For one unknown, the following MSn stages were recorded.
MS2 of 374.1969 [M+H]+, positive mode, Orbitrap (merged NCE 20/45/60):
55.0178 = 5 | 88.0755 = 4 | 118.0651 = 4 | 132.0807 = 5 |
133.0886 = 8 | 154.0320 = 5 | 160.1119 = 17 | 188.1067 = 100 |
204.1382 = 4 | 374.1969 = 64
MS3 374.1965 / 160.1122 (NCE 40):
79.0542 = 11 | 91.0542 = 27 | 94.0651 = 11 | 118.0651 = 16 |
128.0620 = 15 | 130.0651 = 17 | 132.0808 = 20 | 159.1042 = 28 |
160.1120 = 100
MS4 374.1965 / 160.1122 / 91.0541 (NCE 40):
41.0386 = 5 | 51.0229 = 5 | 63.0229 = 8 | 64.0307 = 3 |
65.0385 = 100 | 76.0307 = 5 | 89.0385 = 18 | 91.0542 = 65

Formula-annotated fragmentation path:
C22H24N5O+, minus C11H10N4O gives C11H14N+, minus C4H7N gives C7H7+
{"formula": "C22H23N5O", "smiles": "Cc1nc(NCc2cccc(N3CCCCC3=O)c2)cc(-c2ccccn2)n1"}
